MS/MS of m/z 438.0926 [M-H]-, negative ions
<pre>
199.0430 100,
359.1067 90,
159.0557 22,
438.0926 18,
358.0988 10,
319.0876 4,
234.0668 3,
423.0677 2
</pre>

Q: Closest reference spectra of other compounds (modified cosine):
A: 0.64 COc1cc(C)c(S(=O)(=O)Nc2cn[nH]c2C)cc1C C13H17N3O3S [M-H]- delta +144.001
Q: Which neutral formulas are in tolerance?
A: C22H18FN3O4S (-0.7 ppm), C17H21F3NO7P (-2.0 ppm), C11H20F3N5O8S (+3.2 ppm), C10H21F3N7O5PS (-3.6 ppm); 134 CHNOPSFCl formulas within 5 ppm
Q: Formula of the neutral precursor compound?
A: C22H18FN3O4S
Q: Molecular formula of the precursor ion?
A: C22H17FN3O4S-
Q: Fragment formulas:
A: 159.0557 C9H7N2O-
Q: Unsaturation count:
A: 15
Q: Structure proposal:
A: COc1ccc(S(=O)(=O)Nc2ccc(-n3c(C)nc4ccccc4c3=O)cc2)cc1F
Q: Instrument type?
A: Orbitrap ID-X
Q: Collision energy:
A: 45% (normalized)
